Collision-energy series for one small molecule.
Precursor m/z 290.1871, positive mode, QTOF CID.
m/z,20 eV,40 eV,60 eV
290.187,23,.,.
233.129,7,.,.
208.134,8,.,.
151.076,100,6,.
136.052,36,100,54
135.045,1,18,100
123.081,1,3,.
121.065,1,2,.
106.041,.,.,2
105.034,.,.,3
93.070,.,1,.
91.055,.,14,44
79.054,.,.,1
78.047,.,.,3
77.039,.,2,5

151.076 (C9H11O2+) is most intense at low collision energy but is overtaken by 135.045 (C8H7O2+) at high collision energy.
{"adduct": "[M+H]+", "formula": "C16H23N3O2", "smiles": "COc1cccc(CNC(C)Cn2cc(C)cn2)c1OC", "name": "[(2,3-dimethoxyphenyl)methyl][1-(4-methyl-1H-pyrazol-1-yl)propan-2-yl]amine"}
